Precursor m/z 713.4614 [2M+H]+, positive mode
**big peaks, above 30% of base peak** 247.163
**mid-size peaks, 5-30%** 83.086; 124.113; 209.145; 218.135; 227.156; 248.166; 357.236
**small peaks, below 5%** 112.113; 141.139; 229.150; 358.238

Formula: C19H30F2N2O2
Fragments: 247.163 C12H21F2N2O+; 218.135 C11H18F2NO+; 209.145 C12H18FN2+; 124.113 C8H14N+; 83.086 C6H11+
Groups: amide; piperidine
Smiles: CC(C(=O)N1CCC(C2(NC(=O)CC(C)(F)F)CC2)CC1)C1CCC1
Instrument: Bruker timsTOF Pro 2
Collision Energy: 60 eV
Ccs: 259.0
